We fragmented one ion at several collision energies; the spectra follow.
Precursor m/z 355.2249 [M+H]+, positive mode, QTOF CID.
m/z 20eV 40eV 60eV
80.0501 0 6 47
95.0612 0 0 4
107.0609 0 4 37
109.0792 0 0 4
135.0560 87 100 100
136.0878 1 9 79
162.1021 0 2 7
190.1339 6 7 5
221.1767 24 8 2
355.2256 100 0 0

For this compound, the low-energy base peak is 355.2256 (C19H27N6O+) and the high-energy base peak is 135.0560 (C7H7N2O+).
- Main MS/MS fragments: 221.1767 C12H21N4+, 136.0878 C7H10N3+, 135.0560 C7H7N2O+, 107.0609 C6H7N2+, 80.0501 C5H6N+
- Neutral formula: C19H26N6O
- In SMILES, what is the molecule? CNc1ccc(C(=O)N(C)C2CCN(c3cc(C)nc(C)n3)CC2)cn1
- What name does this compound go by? N-[1-(2,6-dimethylpyrimidin-4-yl)piperidin-4-yl]-N-methyl-6-(methylamino)pyridine-3-carboxamide
